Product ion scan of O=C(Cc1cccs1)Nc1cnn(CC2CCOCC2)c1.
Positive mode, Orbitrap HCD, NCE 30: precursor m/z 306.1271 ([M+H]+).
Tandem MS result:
strong (>30%): 99.080 151.075 306.127
medium (5-30%): 43.018 57.033 69.070 81.070 208.054 220.054
weak (<5%): 97.011 208.108 288.116
